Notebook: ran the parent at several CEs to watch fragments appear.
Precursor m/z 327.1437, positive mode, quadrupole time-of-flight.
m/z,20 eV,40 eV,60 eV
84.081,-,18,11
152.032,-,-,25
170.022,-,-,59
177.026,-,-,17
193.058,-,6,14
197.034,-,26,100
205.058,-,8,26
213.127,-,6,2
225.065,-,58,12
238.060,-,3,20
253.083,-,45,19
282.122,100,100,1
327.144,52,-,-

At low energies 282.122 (C14H15F3N3+) dominates the spectrum; 197.034 (C9H4F3N2+) does so at high energies.
ADDUCT: [M+H]+
FORMULA: C15H17F3N4O
SMILES: CC(C(N)=O)N1CCN(c2cc(C#N)ccc2C(F)(F)F)CC1
NAME: 2-{4-[5-cyano-2-(trifluoromethyl)phenyl]piperazin-1-yl}propanamide
